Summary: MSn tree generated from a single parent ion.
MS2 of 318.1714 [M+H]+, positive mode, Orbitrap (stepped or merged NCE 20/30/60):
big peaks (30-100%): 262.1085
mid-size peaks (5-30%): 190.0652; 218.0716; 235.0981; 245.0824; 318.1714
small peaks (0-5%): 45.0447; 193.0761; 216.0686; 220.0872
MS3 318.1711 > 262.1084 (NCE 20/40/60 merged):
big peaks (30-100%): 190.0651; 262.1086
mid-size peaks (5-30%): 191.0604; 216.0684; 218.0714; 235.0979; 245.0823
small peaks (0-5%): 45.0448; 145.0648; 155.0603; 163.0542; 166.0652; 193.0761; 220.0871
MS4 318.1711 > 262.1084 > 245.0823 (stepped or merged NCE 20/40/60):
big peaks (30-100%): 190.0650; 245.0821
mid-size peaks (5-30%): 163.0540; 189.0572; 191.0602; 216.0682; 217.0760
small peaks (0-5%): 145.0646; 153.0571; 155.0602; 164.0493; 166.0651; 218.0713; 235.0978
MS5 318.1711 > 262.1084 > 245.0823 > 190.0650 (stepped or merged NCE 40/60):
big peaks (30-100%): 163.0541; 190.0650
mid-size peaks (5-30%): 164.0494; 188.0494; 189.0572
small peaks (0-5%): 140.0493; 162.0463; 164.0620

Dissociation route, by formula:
C19H20N5+ -(C4H8)-> C15H12N5+ -(H3N)-> C15H9N4+ -(CHN3)-> C14H8N+
State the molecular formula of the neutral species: C19H19N5. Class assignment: Benzenoids / Naphthalenes. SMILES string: CC(C)(C)n1nc(-c2cccc3ccccc23)c2c(N)ncnc21.
